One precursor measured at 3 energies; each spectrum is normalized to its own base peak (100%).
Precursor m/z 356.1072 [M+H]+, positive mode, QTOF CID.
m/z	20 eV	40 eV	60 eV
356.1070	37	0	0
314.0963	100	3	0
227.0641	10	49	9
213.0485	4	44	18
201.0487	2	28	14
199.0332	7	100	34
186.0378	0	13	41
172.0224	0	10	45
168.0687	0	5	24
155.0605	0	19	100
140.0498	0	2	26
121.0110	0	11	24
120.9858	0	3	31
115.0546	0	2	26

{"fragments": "314.0963 C16H16N3O2S+; 227.0641 C13H11N2S+; 213.0485 C12H9N2S+; 201.0487 C11H9N2S+; 199.0332 C11H7N2S+; 186.0378 C11H8NS+; 172.0224 C10H6NS+; 120.9858 C5HN2S+", "formula": "C18H17N3O3S", "smiles": "CC(=O)N1CC(OCC(=O)Nc2sc(-c3ccccc3)cc2C#N)C1"}
